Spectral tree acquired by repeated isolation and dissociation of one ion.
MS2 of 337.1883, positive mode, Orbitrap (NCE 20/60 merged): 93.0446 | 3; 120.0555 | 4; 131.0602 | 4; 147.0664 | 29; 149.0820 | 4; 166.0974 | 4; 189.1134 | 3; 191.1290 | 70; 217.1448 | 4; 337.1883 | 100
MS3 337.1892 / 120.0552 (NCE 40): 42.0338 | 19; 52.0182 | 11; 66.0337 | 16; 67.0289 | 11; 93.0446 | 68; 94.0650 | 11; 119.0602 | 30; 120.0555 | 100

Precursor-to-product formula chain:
C17H21N8+, minus C11H15N5 gives C6H6N3+
- What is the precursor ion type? [M+H]+
- Which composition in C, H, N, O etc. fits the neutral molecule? C17H20N8
- Deduced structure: N#Cc1nccnc1N1CCN(c2nccc(N3CCCC3)n2)CC1
